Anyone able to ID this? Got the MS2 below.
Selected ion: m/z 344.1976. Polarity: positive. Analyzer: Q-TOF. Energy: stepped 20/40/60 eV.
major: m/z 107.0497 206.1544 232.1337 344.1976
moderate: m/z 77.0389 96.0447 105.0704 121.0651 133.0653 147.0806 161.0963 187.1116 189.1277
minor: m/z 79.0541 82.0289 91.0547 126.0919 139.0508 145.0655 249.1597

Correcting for [M+H]+, the parent compound comes out at 344.1976 - 1.0073 = 343.1903 Da.
Formula: C19H25N3O3, +2.1 ppm, RDBE 9 (one of 40 candidates at 10 ppm).
Fragments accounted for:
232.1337 C14H18NO2+, loss of C5H8N2O
206.1544 C13H20NO+, loss of C6H6N2O2
147.0806 C10H11O+, loss of C9H15N3O2
133.0653 C9H9O+, loss of C10H17N3O2
107.0497 C7H7O+, loss of C12H19N3O2; hydroxybenzyl
Hence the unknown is Cc1cc(CNC(=O)N2CCC(CCc3ccc(O)cc3)CC2)on1, corresponding to C19H25N3O3.
